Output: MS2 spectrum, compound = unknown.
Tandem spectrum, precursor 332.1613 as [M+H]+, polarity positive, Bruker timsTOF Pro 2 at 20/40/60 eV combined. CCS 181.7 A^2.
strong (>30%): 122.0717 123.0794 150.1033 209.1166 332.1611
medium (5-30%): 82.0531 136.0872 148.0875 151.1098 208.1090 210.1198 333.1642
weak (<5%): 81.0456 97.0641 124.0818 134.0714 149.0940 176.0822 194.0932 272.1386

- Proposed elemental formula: C17H21N3O4
- Present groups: ester; methoxy; benzene ring
- Deduced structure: COC(=O)C1CCc2nnc(COc3ccc(OC)cc3)n2CC1
- What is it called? methyl 3-[(4-methoxyphenoxy)methyl]-5H,6H,7H,8H,9H-[1,2,4]triazolo[4,3-a]azepine-7-carboxylate
